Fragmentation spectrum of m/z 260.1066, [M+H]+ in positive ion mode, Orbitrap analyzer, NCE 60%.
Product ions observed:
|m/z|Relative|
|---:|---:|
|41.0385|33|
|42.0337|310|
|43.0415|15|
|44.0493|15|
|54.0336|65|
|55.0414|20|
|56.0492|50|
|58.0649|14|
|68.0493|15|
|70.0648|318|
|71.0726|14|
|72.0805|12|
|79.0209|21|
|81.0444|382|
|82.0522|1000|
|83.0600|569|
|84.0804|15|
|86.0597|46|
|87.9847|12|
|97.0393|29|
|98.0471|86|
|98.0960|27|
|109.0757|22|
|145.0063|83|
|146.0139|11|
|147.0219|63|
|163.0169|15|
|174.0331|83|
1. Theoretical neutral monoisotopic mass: 259.0991
2. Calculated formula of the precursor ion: C10H18N3O3S+
3. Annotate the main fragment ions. 83.0600 C4H7N2+, 82.0522 C4H6N2+, 81.0444 C4H5N2+
4. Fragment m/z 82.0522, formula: C4H6N2+
5. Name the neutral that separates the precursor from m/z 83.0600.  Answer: C6H11NO3S
6. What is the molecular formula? C10H17N3O3S
7. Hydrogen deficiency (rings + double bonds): 4
8. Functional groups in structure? sulfonamide, imidazole
9. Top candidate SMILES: CC1CN(S(=O)(=O)c2cn(C)cn2)CCCO1
